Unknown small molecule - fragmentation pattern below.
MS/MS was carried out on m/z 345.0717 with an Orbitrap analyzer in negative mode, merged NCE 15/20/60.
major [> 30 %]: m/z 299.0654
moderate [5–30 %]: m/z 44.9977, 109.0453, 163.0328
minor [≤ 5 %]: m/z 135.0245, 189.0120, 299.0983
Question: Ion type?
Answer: [M+HCOO]-
Question: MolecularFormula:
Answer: C16H13FN2OS
Question: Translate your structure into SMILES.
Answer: C(=O)(Cc1ccc(F)cc1)Nc1ccc2nc(C)sc2c1
